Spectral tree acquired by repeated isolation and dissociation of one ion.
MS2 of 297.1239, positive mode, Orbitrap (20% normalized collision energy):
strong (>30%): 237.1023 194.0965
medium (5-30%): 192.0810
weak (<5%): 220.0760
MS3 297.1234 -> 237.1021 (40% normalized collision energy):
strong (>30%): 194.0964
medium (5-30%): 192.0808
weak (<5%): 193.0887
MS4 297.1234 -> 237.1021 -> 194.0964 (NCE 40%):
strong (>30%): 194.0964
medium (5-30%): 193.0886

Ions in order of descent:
C17H17N2O3+ -(C2H4O2)-> C15H13N2O+ -(CHNO)-> C14H12N+
ADDUCT: [M+H]+
FORMULA: C17H16N2O3
CLASS: Dibenzazepines
SMILES: CC(=O)OC1Cc2ccccc2N(C(N)=O)c2ccccc21
NAME: Eslicarbazepine acetate
